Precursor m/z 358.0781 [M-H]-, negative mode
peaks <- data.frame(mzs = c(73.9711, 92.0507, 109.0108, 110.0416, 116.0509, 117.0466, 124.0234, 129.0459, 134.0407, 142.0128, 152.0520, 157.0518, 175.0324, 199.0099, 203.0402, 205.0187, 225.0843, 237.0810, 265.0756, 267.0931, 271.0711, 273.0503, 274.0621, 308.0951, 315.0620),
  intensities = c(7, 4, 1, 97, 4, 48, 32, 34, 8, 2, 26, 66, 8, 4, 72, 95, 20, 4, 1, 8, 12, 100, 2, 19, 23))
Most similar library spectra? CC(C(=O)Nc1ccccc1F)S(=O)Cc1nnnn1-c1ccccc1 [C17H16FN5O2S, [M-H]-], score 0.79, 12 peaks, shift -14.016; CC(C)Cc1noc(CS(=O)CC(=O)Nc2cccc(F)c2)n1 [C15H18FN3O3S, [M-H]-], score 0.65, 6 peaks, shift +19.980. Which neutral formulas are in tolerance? C16H14FN5O2S (+0.4 ppm), C7H18Cl2F3N7O2 (+0.7 ppm), C13H21ClF2NO4P (-3.1 ppm), C19H19ClNO2P (+3.3 ppm), C12H16F3NO8 (+7.2 ppm); 106 CHNOPSFCl formulas within 10 ppm. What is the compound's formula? C16H14FN5O2S. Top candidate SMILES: O=C(CS(=O)Cc1nnnn1-c1ccccc1)Nc1cccc(F)c1. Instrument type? Bruker timsTOF Pro 2. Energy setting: 20 eV. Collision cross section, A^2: 174.4.
